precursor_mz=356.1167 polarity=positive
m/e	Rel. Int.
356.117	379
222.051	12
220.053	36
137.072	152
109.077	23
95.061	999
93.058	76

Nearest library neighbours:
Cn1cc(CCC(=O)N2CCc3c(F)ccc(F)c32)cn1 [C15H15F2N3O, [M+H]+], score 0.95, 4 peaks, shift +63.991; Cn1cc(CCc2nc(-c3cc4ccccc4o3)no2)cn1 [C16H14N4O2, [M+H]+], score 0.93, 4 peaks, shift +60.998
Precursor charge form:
[M+H]+
Theoretical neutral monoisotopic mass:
355.1088
Best-fit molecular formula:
C19H18ClN3O2
Can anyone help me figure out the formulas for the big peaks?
220.053 C12H11ClNO+; 137.072 C7H9N2O+; 95.061 C5H7N2+; 93.058 C6H7N+
Anyone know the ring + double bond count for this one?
12
Annotation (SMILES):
Cn1cc(CCC(=O)Nc2ccc(Oc3ccccc3Cl)cc2)cn1
MS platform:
Bruker timsTOF Pro 2
Which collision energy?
20/40/60 eV combined
Collision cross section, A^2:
197.3
